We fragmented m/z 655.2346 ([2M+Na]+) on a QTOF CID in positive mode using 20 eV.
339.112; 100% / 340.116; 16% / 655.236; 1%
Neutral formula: C17H17FN2O3.
